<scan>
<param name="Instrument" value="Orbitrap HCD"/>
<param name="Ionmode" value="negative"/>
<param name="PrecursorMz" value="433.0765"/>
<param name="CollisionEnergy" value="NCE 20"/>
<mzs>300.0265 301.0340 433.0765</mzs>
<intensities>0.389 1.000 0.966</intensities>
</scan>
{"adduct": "[M-H]-", "formula": "C20H18O11", "class": "Flavonoids / Flavonoid glycosides", "groups": "phenol; alcohol; benzene ring", "smiles": "O=c1c(OC2OC(CO)C(O)C2O)c(-c2ccc(O)c(O)c2)oc2cc(O)cc(O)c12", "name": "Avicularin", "reported_from": "Psidium guajava, Polygonum aviculare and 62 more"}
